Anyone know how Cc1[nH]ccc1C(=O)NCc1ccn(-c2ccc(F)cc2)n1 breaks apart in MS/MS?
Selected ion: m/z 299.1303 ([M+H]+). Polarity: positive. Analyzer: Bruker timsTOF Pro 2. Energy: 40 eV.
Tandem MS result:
# big peaks [> 30 %]
108.045 [C6H6NO+]
# mid-size peaks [5–30 %]
175.067 [C10H8FN2+]
# small peaks [≤ 5 %]
80.050
CCS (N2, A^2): 169.7
